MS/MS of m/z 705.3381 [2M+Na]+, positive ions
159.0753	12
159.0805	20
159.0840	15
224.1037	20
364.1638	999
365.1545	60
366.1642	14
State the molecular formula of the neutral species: C19H23N3O3
Elemental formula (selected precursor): C38H46N6NaO6+
Structural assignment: Cc1noc(C2C(C)OCCN2C(=O)c2ccc(C3CCC3)cc2)n1
What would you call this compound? (2R,3S)-4-(4-cyclobutylbenzoyl)-2-methyl-3-(3-methyl-1,2,4-oxadiazol-5-yl)morpholine
Instrument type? Bruker timsTOF Pro 2
Collision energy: 60 eV
CCS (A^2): 274.5
